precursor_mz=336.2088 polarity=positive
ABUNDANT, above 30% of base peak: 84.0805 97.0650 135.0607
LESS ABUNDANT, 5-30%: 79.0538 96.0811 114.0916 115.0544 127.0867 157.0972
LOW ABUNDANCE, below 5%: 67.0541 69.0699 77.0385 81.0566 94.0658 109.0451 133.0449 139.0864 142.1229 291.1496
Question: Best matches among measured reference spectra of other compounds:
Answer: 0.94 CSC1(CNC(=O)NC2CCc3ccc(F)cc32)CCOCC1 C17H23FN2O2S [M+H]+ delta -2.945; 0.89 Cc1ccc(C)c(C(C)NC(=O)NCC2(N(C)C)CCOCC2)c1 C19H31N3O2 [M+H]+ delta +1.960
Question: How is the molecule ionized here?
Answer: [M+H]+
Question: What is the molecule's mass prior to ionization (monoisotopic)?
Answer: 335.2009
Question: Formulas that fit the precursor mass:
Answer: C18H26FN3O2 (+1.8 ppm), C8H24F3N9O2 (+3.0 ppm), C16H34NO2PS (-9.7 ppm); 21 CHNOPSFCl formulas within 10 ppm
Question: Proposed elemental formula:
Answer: C18H26FN3O2
Question: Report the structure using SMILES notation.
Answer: CN(C)C1(CNC(=O)NC2CCc3ccc(F)cc32)CCOCC1
Question: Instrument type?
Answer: Bruker timsTOF Pro 2
Question: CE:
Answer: 40 eV
Question: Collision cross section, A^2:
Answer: 178.6
